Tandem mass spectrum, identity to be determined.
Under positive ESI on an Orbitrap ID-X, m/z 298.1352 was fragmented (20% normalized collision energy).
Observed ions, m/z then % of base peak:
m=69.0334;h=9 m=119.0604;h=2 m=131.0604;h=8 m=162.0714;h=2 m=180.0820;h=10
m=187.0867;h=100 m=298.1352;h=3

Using [M+H]+, the arithmetic 298.1352 - 1.0073 gives 297.1279 Da for M.
13 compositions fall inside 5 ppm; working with C17H16FN3O (+0.6 ppm; RDBE 11).
Interpretation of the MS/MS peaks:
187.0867 C11H11N2O+, loss of C6H6FN
180.0820 C10H11FNO+, loss of C7H6N2
131.0604 C8H7N2+, loss of C9H10FNO
69.0334 C4H5O+, loss of C13H12FN3
Proposed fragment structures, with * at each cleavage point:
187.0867 *C(=O)C(C)Cn1ncc2ccccc21
180.0820 *CC(C)C(=O)Nc1ccc(F)cc1
131.0604 *Cn1ncc2ccccc21
69.0334 *CC(C)C(*)=O
Assigned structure CC(Cn1ncc2ccccc21)C(=O)Nc1ccc(F)cc1; molecular formula C17H16FN3O.
